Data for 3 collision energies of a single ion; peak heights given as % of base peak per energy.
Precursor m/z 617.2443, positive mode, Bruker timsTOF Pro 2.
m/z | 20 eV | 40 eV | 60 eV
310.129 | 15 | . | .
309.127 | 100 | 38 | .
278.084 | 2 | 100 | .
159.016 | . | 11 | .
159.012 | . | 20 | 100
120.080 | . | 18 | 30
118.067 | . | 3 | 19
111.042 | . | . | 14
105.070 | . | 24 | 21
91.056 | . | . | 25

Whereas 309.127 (C15H21N2O3S+) is the most intense fragment under gentle conditions, 159.012 (C6H7O3S+) prevails under harsh ones.
Which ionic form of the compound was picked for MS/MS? [2M+H]+. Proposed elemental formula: C15H20N2O3S. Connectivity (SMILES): CNCc1ccc(CNS(=O)(=O)c2cc(C)oc2C)cc1.
